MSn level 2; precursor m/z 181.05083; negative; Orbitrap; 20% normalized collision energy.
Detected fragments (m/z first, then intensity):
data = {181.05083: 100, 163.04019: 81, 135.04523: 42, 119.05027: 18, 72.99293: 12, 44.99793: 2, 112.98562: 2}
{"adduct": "[M-H]-", "neutral_mass": "182.0579", "candidate_formulas": "C9H10O4 (+1.1 ppm), C7H12F2OS (+2.3 ppm)", "formula": "C9H10O4", "fragments": "163.04019 C9H7O3-, 135.04523 C8H7O2-, 119.05027 C8H7O-", "groups": "carboxylic acid; phenol; alcohol; benzene ring", "smiles": "O=C(O)C(O)Cc1ccc(O)cc1", "name": "(+-)-3-(4-Hydroxyphenyl)lactic acid"}
